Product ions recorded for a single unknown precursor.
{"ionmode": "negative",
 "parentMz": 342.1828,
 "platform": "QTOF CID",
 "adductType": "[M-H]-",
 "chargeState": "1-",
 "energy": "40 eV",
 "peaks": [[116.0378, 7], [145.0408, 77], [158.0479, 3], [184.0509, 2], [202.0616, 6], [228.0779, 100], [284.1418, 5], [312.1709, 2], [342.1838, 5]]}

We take [M-H]-, so the intact neutral weighs 342.1828 + 1.0073 = 343.1901 Da.
Formula: C19H25N3O3, +1.4 ppm, RDBE 9 (one of 39 candidates at 10 ppm).
Fragment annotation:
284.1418 C16H18N3O2-, loss of C3H6O
228.0779 C12H10N3O2-, loss of C7H14O
202.0616 C10H8N3O2-, loss of C9H16O
145.0408 C8H5N2O-, loss of C11H19NO2
116.0378 C7H4N2-, loss of C12H20NO3
Correct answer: CCC1(CC)C(OC)CC1N(C)C(=O)c1n[nH]c2ccccc2c1=O with formula C19H25N3O3
